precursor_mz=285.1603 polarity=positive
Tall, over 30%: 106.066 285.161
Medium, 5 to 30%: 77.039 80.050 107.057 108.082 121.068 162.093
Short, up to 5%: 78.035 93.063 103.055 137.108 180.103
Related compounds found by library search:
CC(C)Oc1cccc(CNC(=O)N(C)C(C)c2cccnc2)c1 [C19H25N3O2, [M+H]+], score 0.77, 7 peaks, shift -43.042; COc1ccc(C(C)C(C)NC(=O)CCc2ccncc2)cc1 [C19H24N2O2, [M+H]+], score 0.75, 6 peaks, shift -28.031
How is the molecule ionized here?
[M+H]+
Candidate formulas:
C8H22FN6O2P (+1.5 ppm), C17H20N2O2 (+1.9 ppm), C15H25O3P (-3.9 ppm), C10H25FN4S2 (+9.0 ppm); 23 CHNOPSFCl formulas within 10 ppm
Determine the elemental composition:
C17H20N2O2
Which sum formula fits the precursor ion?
C17H21N2O2+
For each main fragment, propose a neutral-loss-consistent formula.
162.093 C10H12NO+, 108.082 C7H10N+, 106.066 C7H8N+, 80.050 C5H6N+, 77.039 C6H5+
Translate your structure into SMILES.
CC(c1cccnc1)N(C)C(=O)CCc1cccc(O)c1
Instrument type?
Bruker timsTOF Pro 2
Which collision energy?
stepped 20/40/60 eV
Collision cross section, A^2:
160.7
